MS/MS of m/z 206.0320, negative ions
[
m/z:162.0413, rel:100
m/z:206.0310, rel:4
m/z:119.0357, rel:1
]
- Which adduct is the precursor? [M-H]-
- Formulas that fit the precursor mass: C7H5N5O3 (+0.2 ppm), C5H7F2N5S (+1.2 ppm), C7H13NO2S2 (+2.4 ppm)
- Formula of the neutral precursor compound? C7H5N5O3
- Which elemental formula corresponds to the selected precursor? C7H4N5O3-
- What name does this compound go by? pterin-6-carboxylic acid
- Top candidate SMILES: Nc1nc(=O)c2nc(C(=O)O)cnc2[nH]1
- Which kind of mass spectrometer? Orbitrap ID-X
- Energy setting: 20% (normalized)
